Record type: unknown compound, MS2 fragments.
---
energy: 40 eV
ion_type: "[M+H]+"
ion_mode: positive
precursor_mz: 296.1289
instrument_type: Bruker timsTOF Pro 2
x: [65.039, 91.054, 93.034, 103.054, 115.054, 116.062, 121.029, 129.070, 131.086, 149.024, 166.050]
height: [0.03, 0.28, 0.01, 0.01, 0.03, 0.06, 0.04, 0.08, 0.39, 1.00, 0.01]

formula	C18H17NO3
smiles	O=C(NCC1Cc2ccccc2C1)c1cccc2c1OCO2
